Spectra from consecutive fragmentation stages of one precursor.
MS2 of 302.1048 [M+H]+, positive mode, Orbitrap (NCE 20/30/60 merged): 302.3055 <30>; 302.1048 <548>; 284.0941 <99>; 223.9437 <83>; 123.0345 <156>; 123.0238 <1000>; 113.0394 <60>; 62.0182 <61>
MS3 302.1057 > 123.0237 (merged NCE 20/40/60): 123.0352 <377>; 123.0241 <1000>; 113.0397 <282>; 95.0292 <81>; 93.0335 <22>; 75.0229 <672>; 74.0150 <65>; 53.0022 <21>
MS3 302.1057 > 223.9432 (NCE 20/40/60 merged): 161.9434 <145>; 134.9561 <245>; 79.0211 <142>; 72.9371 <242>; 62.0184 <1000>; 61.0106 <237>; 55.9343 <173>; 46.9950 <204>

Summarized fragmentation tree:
C14H13FN5O2+ -(C7H9N5O)-> C7H4FO+
Question: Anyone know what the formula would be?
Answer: C14H12FN5O2
Question: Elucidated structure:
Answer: Cc1nc2nc(NC(=O)c3ccccc3F)[nH]n2c(=O)c1C
